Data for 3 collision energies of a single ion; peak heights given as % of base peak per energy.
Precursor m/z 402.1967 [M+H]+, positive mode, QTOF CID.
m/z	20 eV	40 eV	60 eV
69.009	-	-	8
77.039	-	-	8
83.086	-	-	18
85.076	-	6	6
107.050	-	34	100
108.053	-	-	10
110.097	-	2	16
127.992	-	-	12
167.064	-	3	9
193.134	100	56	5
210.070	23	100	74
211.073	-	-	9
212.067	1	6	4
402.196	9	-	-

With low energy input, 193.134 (C11H17N2O+) is the prominent product ion; with high energy input, 107.050 (C7H7O+) is.
Main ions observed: 210.070 C9H12N3OS+; 193.134 C11H17N2O+; 127.992 C3H2N3OS+; 110.097 C7H12N+; 107.050 C7H7O+; 83.086 C6H11+. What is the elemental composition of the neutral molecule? C20H27N5O2S. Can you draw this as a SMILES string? O=C(Nc1nnc(C2CCCCC2)s1)N1CCN(Cc2cccc(O)c2)CC1.
